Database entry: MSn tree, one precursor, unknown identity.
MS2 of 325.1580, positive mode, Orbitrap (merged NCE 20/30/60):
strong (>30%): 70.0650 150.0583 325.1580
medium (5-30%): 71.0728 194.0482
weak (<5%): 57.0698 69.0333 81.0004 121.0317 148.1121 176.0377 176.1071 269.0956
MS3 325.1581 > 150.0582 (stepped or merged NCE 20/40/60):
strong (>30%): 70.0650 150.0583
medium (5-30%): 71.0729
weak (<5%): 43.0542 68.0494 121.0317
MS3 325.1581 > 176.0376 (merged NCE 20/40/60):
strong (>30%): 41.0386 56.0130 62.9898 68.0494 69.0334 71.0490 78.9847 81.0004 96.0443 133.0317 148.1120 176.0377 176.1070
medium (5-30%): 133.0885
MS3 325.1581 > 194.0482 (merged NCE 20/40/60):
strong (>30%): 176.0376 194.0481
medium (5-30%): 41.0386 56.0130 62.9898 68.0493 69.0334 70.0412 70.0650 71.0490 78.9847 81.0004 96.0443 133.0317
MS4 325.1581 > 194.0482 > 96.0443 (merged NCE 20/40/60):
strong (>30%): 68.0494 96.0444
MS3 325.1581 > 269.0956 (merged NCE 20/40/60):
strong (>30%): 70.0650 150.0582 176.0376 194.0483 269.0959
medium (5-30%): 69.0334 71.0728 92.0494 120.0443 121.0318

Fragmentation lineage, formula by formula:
C16H25N2O3S+ -(C11H13NO)-> C5H12NO2S+
C16H25N2O3S+ -(C10H15N)-> C6H10NO3S+
C16H25N2O3S+ -(C4H8)-> C12H17N2O3S+
Adduct:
[M+H]+
Give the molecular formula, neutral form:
C16H24N2O3S
Predicted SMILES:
CC(C)(C)c1ccc(NC(=O)N2CCC(S(C)(=O)=O)C2)cc1
